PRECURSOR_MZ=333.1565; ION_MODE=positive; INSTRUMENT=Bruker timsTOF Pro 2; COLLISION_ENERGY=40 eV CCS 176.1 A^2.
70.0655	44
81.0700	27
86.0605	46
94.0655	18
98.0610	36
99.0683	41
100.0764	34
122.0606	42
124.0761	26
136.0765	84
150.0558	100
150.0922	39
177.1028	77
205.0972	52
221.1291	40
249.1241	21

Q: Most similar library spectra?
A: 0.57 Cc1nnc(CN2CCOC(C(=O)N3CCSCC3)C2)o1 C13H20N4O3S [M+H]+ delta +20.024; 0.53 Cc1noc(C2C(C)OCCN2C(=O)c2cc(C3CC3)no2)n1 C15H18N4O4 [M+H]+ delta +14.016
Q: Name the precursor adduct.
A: [M+H]+
Q: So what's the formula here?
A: C16H20N4O4
Q: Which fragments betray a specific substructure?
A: 100.0764 = methylene-morpholinium
Q: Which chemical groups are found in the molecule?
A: amide; morpholine
Q: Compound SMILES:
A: n1oc(C2C(C)OCCN2C(=O)c2noc3c2CCCC3)nc1C
